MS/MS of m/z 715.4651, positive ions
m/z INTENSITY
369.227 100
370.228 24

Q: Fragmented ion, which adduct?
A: [2M+Na]+
Q: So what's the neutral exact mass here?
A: 346.2369
Q: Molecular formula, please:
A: C19H30N4O2
Q: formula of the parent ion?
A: C38H60N8NaO4+
Q: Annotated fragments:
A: 369.227 C19H30N4NaO2+
Q: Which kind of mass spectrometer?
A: Bruker timsTOF Pro 2
Q: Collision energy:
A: 20 eV
Q: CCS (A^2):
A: 260.6
